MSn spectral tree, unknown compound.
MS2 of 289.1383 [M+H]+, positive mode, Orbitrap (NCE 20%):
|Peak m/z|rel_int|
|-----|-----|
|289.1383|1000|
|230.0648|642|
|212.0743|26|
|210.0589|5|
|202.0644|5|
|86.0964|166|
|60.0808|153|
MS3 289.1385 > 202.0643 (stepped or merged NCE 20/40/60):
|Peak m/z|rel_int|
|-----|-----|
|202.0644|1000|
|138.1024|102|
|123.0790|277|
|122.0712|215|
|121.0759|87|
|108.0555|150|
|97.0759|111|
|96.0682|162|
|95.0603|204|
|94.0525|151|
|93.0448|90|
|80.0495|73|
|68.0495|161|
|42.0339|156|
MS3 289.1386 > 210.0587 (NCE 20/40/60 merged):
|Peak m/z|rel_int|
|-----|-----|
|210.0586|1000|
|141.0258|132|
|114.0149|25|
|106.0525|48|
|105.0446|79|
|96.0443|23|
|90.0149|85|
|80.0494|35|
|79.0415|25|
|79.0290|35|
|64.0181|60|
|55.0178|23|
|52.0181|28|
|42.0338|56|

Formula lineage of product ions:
C11H16F3N6+ -(C3H10FN)-> C8H6F2N5+
- Neutral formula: C11H15F3N6
- SMILES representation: CCN(C)CCNc1ccc2nnc(C(F)(F)F)n2n1
